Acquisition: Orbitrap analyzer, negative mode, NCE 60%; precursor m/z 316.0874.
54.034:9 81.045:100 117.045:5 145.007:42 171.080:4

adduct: [M-H]-
formula: C14H15N5O2S
rdbe: 10
smiles: Cc1cc(NS(=O)(=O)c2cnn(C)c2)n(-c2ccccc2)n1
